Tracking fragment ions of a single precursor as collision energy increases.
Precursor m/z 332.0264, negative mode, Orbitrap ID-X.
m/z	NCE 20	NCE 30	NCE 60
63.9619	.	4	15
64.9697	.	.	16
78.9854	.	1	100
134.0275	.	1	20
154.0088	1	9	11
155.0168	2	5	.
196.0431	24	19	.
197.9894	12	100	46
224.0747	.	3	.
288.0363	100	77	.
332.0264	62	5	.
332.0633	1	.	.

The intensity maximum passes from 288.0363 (C11H14NO4S2-) at low energy to 78.9854 (CH3O2S-) at high energy.
Adduct: [M-H]-
Fragments: 288.0363 C11H14NO4S2-; 197.9894 C4H8NO4S2-; 196.0431 C9H10NO2S-; 154.0088 C7H6O2S-; 134.0275 C4H8NO2S-; 78.9854 CH3O2S-; 64.9697 HO2S-; 63.9619 O2S-
Formula: C12H15NO6S2
Smiles: Cc1cc(C(=O)O)ccc1S(=O)(=O)N1CCS(=O)(=O)CC1
Name: 4-[(1,1-dioxo-1lambda6-thiomorpholin-4-yl)sulfonyl]-3-methylbenzoic acid
